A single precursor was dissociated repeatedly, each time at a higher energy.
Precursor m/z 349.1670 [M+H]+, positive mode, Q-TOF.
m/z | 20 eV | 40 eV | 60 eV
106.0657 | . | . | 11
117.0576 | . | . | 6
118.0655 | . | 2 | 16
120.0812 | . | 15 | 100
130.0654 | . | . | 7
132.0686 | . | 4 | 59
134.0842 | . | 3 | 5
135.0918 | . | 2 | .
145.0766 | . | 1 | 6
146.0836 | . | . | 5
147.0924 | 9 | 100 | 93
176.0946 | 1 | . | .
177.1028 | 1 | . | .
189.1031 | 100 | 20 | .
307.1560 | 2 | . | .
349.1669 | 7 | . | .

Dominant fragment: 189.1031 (C11H13N2O+) at low energy, 120.0812 (C8H10N+) at high energy.
Formula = C20H20N4O2
Smiles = CC(=O)N1CCc2cccc(NCc3nc(-c4cccc(C)c4)no3)c21
Name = 1-[7-({[3-(3-methylphenyl)-1,2,4-oxadiazol-5-yl]methyl}amino)-2,3-dihydro-1H-indol-1-yl]ethan-1-one
